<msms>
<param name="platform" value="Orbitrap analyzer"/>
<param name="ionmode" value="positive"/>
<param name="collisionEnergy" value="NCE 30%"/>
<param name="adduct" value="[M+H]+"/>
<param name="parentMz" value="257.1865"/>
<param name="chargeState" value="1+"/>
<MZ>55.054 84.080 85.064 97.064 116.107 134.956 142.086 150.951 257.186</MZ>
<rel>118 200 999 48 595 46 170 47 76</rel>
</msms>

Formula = C13H24N2O3
Fragments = 116.107 C6H14NO+, 85.064 C5H9O+, 84.080 C5H10N+
Smiles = COC1CC(N(C)C(=O)NCC2CCCOC2)C1
